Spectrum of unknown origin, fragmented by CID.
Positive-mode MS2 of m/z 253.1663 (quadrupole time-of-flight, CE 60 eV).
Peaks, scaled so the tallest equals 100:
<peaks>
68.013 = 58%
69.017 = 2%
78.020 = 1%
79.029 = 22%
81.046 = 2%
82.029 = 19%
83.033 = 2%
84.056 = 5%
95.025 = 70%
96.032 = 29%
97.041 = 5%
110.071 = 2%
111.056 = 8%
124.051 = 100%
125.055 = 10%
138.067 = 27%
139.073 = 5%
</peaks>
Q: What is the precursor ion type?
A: [M+H]+
Q: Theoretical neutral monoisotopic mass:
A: 252.1586
Q: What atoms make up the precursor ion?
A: C12H21N4O2+
Q: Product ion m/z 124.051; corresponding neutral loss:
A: C7H15NO
Q: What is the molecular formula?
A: C12H20N4O2
Q: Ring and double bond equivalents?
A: 5
Q: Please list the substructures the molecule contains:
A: amide; pyrimidine
Q: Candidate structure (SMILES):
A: CCOc1cc(N(C)CC(=O)NC(C)C)ncn1
